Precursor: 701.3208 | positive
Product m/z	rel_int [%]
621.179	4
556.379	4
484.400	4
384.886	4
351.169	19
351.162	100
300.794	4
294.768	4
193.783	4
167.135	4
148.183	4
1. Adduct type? [2M+H]+
2. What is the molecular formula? C17H20F2N4O2
3. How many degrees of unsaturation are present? 9
4. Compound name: 10-[3-(difluoromethyl)-[1,2,4]triazolo[4,3-a]pyridine-6-carbonyl]-7-oxa-10-azaspiro[4.6]undecane
5. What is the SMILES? O=C(c1ccc2nnc(C(F)F)n2c1)N1CCOCC2(CCCC2)C1
6. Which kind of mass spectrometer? Bruker timsTOF Pro 2
7. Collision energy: 60 eV
8. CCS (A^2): 268.2
